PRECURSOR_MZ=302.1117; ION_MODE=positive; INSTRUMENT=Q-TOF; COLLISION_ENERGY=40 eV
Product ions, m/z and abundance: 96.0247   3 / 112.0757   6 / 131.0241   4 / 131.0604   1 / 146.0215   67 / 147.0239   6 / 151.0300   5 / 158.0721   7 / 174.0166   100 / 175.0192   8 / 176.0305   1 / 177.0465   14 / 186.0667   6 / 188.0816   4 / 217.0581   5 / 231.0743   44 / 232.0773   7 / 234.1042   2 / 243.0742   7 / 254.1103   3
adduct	[M+H]+
formula	C13H14F3N3O2
groups	amide; lactam; pyridine; piperazine; trifluoromethyl
smiles	CC1C(=O)N(C)CCN1C(=O)c1cccnc1C(F)(F)F
